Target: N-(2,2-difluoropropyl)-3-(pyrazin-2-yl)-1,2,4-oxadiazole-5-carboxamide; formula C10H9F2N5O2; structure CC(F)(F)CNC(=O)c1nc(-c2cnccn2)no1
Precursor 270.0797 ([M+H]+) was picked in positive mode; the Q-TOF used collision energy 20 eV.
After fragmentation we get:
m/z (Th)	79.0301	102.0367	106.0390	121.0516	149.0470	179.0737	250.0735	270.0792
intensity	244	49	96	977	999	67	131	437
CCS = 162.8
